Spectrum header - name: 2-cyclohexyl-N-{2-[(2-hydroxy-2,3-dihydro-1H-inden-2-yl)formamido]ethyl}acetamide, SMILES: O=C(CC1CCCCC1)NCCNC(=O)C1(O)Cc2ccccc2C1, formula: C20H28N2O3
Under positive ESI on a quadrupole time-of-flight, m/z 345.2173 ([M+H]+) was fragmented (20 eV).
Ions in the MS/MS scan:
m/z (Th), intensity
87.0558, 48
97.1021, 6
125.0971, 12
143.0498, 5
167.1552, 4
168.1394, 15
185.1659, 18
186.0925, 7
203.1185, 25
204.1028, 39
211.1451, 86
221.1293, 100
327.2067, 11
345.2177, 87
CCS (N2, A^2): 195.1
